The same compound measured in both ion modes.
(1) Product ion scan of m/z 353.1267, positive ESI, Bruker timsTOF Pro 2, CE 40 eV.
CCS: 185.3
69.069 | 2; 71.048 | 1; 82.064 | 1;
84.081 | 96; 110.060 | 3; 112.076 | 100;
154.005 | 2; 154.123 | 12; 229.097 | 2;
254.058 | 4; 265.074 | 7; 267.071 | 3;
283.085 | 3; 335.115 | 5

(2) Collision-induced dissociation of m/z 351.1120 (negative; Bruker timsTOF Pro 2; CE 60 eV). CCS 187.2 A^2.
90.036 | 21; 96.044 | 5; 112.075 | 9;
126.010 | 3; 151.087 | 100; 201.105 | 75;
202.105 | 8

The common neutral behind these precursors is 352.1194 from 353.1267 as [M+H]+; 352.1193 from 351.1120 as [M-H]-.
formula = C17H21ClN2O4
fragments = from the [M+H]+ precursor, 335.115 C17H20ClN2O3+; 265.074 C13H14ClN2O2+; 154.123 C9H16NO+; 112.076 C6H10NO+; 84.081 C5H10N+
smiles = CCCC(=O)N1CCCC(C(=O)Nc2ccc(Cl)c(C(=O)O)c2)C1
name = 5-(1-butanoylpiperidine-3-amido)-2-chlorobenzoic acid
